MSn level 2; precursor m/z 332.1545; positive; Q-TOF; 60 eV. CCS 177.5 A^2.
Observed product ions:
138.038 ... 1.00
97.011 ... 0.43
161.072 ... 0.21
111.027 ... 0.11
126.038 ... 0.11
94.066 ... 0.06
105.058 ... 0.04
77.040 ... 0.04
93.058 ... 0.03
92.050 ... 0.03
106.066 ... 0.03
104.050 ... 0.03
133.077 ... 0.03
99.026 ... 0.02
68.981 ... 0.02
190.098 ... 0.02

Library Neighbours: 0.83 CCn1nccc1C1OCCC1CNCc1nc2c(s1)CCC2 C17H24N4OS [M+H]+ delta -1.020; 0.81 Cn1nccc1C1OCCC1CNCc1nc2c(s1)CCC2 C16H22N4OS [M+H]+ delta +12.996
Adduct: [M+H]+
Formula: C16H21N5OS
Fragments: 161.072 C9H9N2O+, 138.038 C7H8NS+, 126.038 C6H8NS+, 106.066 C7H8N+, 105.058 C7H7N+, 93.058 C6H7N+, 92.050 C6H6N+
Smiles: NC(=O)c1cnn2c1CC(CNCc1nc3c(s1)CCC3)CC2
